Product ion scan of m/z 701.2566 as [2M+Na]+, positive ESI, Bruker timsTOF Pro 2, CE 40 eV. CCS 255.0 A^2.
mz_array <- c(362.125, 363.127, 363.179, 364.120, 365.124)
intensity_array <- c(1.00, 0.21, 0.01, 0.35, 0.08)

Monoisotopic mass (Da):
339.1350
Deduce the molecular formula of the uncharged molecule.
C16H22ClN3O3
How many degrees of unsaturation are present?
7
